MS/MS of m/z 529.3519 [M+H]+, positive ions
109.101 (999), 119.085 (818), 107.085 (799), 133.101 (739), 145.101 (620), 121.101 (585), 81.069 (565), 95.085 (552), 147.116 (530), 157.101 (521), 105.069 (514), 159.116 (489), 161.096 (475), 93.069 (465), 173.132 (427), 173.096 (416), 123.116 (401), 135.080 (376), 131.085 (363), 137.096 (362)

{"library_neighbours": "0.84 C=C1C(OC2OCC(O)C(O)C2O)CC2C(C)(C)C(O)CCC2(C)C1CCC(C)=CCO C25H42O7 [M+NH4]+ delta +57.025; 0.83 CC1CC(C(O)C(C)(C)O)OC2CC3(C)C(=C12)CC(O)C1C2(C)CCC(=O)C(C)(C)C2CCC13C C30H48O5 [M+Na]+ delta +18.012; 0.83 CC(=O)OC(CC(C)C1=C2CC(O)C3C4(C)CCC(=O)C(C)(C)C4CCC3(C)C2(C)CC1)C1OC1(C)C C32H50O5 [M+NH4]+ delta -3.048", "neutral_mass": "528.3451", "formula": "C32H48O6", "precursor_ion": "C32H49O6+", "fragments": "145.101 C11H13+, 133.101 C10H13+, 119.085 C9H11+, 109.101 C8H13+, 107.085 C8H11+", "class": "Prenol lipids", "name": "Alisol C monoacetate", "smiles": "CC(=O)OC(CC(C)C1=C2CC(O)C3C4(C)CCC(=O)C(C)(C)C4CCC3(C)C2(C)CC1=O)C1OC1(C)C", "main_genus": "Alisma", "instrument": "Orbitrap ID-X", "collision_energy": "NCE 60%"}
